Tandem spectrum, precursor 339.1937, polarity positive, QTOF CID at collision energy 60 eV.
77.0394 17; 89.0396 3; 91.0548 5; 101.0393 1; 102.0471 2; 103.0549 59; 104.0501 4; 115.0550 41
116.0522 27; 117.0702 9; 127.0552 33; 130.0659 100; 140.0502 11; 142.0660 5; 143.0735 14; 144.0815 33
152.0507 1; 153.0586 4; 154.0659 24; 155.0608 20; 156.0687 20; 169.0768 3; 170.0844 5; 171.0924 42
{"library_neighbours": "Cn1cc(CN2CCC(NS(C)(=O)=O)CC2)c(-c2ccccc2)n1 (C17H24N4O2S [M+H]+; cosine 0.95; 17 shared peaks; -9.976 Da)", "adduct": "[M+H]+", "neutral_mass": "338.1855", "candidate_formulas": "C16H31ClO5 (+1.2 ppm), C17H26F4O2 (-1.4 ppm), C20H25F3O (+2.0 ppm), C18H22N6O (+2.7 ppm), C15H28F2N2O2S (+7.3 ppm); 35 CHNOPSFCl formulas within 10 ppm", "formula": "C18H22N6O", "fragments": "171.0924 C11H11N2+, 155.0608 C10H7N2+, 154.0659 C11H8N+", "diagnostic_ions": "77.0394 = phenyl", "smiles": "Cn1cc(CN2CCC(O)(Cn3ccnn3)C2)c(-c2ccccc2)n1"}
